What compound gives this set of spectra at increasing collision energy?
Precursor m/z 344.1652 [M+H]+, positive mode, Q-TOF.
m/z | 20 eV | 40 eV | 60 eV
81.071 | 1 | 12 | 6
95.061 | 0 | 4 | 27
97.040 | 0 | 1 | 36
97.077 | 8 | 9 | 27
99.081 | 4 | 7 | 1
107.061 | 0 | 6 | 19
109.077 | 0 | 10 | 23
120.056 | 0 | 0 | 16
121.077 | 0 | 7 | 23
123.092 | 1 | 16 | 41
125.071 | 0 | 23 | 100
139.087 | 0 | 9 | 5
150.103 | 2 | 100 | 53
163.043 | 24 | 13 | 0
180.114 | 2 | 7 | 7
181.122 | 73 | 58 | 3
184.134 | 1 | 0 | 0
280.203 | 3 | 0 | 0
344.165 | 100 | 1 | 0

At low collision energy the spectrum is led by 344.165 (C15H26N3O4S+); at high energy, 125.071 (C6H9N2O+) takes over.
{"fragments": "163.043 C6H11O3S+; 150.103 C8H12N3+; 125.071 C6H9N2O+; 123.092 C7H11N2+; 121.077 C7H9N2+; 120.056 C6H6N3+; 109.077 C6H9N2+; 107.061 C6H7N2+", "formula": "C15H25N3O4S", "smiles": "CCn1cc(C2CN(S(=O)(=O)CC3CCOCC3)CCO2)cn1"}
